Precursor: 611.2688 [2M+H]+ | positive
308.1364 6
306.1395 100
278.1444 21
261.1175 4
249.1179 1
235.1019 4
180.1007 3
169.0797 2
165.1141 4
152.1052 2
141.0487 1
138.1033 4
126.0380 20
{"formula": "C14H19N5OS", "smiles": "CCc1nc(CN2CCN(c3cnn(C)c3)C(=O)C2)cs1", "instrument": "Bruker timsTOF Pro 2", "collision_energy": "stepped 20/40/60 eV", "ccs": "240.6"}
